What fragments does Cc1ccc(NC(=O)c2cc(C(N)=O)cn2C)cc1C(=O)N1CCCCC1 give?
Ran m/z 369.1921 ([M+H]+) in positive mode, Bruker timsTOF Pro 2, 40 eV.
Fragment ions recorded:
strong (>30%): 269.094 [C15H13N2O3+]
medium (5-30%): 136.040 [C7H6NO2+] 241.098 [C14H13N2O2+]
weak (<5%): 160.040 [C9H6NO2+] 213.103 [C13H13N2O+] 284.104 [C15H14N3O3+]
